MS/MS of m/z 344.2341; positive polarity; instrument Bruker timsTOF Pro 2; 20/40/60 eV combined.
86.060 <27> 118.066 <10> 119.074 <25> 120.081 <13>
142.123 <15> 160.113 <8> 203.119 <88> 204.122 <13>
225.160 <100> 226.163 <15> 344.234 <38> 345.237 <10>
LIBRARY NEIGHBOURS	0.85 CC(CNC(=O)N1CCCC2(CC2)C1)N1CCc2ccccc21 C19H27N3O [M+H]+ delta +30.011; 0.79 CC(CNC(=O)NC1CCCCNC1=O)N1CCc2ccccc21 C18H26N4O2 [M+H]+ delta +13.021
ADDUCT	[M+H]+
FORMULA	C20H29N3O2
FRAGMENTS	225.160 C12H21N2O2+; 203.119 C12H15N2O+; 86.060 C4H8NO+
SMILES	c1ccc2c(c1)N(C(C)CNC(=O)N1CCOCC1CC1CC1)CC2
NAME	3-(cyclopropylmethyl)-N-[2-(2,3-dihydro-1H-indol-1-yl)propyl]morpholine-4-carboxamide
